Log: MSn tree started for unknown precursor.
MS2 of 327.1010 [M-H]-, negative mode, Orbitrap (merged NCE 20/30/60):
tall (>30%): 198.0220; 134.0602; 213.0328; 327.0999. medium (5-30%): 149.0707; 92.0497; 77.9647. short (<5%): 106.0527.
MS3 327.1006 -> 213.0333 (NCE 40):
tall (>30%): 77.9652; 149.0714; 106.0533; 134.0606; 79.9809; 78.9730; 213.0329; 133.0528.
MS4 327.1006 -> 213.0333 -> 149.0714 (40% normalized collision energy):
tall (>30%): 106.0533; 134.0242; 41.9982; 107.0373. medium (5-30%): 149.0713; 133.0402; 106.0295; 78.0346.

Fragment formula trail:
C14H19N2O5S- -(C6H10O2)-> C8H9N2O3S-
Question: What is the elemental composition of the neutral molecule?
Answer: C14H20N2O5S
Question: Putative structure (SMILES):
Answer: CC(=O)Nc1ccc(S(=O)(=O)NC(CC(C)C)C(=O)O)cc1
